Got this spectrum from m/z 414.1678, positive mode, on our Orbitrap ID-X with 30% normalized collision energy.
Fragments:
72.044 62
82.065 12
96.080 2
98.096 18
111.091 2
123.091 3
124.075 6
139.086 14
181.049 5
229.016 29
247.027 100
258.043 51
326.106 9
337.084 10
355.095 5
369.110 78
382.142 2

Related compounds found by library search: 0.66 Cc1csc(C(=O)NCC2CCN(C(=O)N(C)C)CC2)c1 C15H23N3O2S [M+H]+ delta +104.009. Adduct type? [M+H]+. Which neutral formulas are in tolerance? C16H24ClF4N5O (-0.1 ppm), C16H25Cl2N9 (-1.1 ppm), C18H28Cl2F3N3 (-1.7 ppm), C18H27N3O6S (-3.7 ppm); 68 CHNOPSFCl formulas within 5 ppm. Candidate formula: C18H27N3O6S. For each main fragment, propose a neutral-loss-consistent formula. 369.110 C16H21N2O6S+, 258.043 C10H12NO5S+, 72.044 C3H6NO+. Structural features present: ester, methoxy, sulfonamide, urea, benzene ring, piperidine. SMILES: O=S(=O)(NCC1CCN(C(=O)N(C)C)CC1)c1cc(C(=O)OC)ccc1OC.
